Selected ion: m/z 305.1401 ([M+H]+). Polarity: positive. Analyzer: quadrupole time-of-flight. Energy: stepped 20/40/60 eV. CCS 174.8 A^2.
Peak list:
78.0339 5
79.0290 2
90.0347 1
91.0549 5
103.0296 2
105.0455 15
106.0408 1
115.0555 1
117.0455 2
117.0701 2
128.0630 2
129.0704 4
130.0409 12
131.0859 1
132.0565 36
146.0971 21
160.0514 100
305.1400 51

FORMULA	C18H16N4O
GROUPS	amide; benzene ring; pyridine; pyrrolidine
SMILES	O=C(c1cnc2nccnc2c1)N1CCC(c2ccccc2)C1
NAME	3-phenyl-1-{pyrido[2,3-b]pyrazine-7-carbonyl}pyrrolidine
